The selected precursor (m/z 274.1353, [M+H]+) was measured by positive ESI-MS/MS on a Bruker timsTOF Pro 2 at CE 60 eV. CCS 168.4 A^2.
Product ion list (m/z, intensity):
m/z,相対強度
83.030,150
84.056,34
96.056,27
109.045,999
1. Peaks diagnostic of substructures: 109.045 = fluorobenzyl
2. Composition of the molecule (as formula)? C15H16FN3O
3. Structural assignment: O=C(Cc1ccccc1F)Nc1cnn(CC2CC2)c1
